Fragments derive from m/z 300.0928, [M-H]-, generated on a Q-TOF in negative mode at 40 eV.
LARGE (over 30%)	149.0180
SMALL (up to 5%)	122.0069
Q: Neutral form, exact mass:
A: 301.0997
Q: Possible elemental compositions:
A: C14H15N5OS (+1.1 ppm), C13H20ClN3OS (-4.9 ppm), C9H21FN3O3PS (-8.1 ppm), C8H20ClN5O3S (+8.4 ppm); 35 CHNOPSFCl formulas within 10 ppm
Q: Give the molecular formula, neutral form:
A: C14H15N5OS
Q: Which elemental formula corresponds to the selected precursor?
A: C14H14N5OS-
Q: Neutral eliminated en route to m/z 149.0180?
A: C7H9N3O
Q: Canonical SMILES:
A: O=C(NCCCn1ccnc1)Nc1nc2ccccc2s1
